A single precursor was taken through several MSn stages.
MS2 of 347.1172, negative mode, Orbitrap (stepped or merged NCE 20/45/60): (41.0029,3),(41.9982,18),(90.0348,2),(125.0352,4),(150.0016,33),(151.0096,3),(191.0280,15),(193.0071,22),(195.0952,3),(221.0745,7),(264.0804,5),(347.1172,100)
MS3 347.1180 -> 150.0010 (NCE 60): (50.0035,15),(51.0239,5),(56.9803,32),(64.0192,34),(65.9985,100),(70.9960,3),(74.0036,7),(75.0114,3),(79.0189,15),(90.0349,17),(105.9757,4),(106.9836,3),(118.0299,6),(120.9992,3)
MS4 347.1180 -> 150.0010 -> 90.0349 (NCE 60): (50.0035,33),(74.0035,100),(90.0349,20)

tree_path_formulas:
C16H19N4O3S- -(C9H15N3O2)-> C7H4NOS- -(COS)-> C6H4N-
adduct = [M-H]-
formula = C16H20N4O3S
smiles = Cc1cc(C(=O)Nc2sc3c(c2C(N)=O)CCN(C(C)C)C3)no1
